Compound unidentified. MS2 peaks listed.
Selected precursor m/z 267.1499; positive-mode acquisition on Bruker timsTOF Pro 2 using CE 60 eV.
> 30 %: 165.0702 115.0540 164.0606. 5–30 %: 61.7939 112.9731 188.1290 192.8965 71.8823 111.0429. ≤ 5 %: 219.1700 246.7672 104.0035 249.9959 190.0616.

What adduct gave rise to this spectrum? [M+H]+. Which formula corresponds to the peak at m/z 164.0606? C13H8+. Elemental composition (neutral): C17H18N2O. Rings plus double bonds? 10. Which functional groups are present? amide; primary amine; benzene ring. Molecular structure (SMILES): CC(N)C(=O)N(C)C1c2ccccc2-c2ccccc21. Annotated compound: 2-amino-N-(9H-fluoren-9-yl)-N-methylpropanamide.
